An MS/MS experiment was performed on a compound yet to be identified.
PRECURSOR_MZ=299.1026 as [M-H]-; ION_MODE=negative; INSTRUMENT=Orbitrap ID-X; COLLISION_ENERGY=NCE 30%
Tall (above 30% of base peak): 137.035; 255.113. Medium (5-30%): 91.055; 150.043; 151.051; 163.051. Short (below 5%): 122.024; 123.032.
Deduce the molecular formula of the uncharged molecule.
C16H16N2O4
Assigned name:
NPPB
Translate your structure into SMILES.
O=C(O)c1cc([N+](=O)[O-])ccc1NCCCc1ccccc1
